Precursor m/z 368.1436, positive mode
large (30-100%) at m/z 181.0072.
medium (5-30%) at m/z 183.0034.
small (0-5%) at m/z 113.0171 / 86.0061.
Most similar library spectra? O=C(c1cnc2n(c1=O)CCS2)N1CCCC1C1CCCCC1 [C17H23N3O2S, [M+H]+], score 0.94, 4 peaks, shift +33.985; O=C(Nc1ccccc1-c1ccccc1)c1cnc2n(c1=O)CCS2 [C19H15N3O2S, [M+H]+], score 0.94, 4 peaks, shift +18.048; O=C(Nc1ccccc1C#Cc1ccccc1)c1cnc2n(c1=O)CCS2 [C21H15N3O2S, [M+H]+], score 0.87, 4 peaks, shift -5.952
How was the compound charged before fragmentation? [M+H]+
Molecular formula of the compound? C20H21N3O2S
Please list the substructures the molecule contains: amide, thioether, benzene ring, pyrrolidine, pyrimidine
Compound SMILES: O=C(c1cnc2n(c1=O)CCS2)N1CC(c2ccccc2)C2CCCC21
MS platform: Bruker timsTOF Pro 2
Energy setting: 40 eV
Collision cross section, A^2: 187.8
